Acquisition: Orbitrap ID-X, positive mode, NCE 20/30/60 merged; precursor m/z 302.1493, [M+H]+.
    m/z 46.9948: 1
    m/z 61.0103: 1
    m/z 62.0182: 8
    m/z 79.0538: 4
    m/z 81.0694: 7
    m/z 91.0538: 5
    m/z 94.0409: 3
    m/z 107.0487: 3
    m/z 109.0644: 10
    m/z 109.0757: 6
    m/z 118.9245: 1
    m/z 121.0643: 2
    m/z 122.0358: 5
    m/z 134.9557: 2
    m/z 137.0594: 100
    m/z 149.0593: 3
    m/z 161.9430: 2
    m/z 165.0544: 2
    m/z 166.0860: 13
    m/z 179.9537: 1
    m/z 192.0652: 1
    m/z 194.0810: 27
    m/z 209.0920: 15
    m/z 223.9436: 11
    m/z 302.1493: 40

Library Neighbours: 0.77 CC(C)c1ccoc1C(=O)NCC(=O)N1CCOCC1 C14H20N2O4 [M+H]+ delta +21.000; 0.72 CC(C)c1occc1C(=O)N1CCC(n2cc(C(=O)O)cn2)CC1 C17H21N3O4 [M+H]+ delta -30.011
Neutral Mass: 301.1426
Formula: C16H19N3O3
Diagnostic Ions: 91.0538 = benzyl/tropylium
Groups: amide, methoxy, secondary amine, benzene ring, pyridine
Smiles: COc1cccc(CNCc2cccnc2)c1OCC(N)=O
Name: 2-(2-methoxy-6-{[(pyridin-3-ylmethyl)amino]methyl}phenoxy)acetamide
